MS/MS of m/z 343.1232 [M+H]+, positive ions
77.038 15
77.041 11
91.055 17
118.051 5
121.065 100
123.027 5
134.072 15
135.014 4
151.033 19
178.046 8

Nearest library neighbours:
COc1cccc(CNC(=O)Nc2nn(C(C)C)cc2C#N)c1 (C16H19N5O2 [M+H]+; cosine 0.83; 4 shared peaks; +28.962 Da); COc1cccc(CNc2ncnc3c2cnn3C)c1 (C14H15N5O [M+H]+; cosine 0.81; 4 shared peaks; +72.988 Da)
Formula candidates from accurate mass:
C12H21F3N4S2 (-0.1 ppm), C17H18N4O2S (+2.6 ppm), C12H18F4N4OS (+6.4 ppm), C14H24F2O3S2 (+7.1 ppm), C17H15FN4O3 (+9.1 ppm); 79 CHNOPSFCl formulas within 10 ppm
Chemical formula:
C17H18N4O2S
Assigned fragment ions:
151.033 C7H7N2S+; 121.065 C8H9O+; 91.055 C7H7+
Write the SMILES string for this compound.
COc1ccc(CNC(=O)CSc2nnc(C)c(C)c2C#N)cc1
Instrument:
Bruker timsTOF Pro 2
Which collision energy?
60 eV
